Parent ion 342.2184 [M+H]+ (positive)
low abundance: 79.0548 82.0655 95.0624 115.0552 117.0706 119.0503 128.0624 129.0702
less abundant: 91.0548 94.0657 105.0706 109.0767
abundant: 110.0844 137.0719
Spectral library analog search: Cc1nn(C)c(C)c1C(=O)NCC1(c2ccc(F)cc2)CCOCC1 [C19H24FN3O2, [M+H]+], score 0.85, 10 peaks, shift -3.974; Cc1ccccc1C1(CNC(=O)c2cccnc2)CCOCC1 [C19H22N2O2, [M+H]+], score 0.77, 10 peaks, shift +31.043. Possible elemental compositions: C13H27N9S (+0.3 ppm), C20H27N3O2 (+2.3 ppm), C18H32NO3P (-2.5 ppm), C10H28FN9OS (-3.0 ppm); 29 CHNOPSFCl formulas within 10 ppm. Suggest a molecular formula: C20H27N3O2. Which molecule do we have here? 1,3,5-trimethyl-N-{[4-(2-methylphenyl)oxan-4-yl]methyl}-1H-pyrazole-4-carboxamide. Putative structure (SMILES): C1COCCC1(CNC(=O)c1c(C)nn(C)c1C)c1ccccc1C. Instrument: Bruker timsTOF Pro 2. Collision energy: 60 eV. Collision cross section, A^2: 188.1.
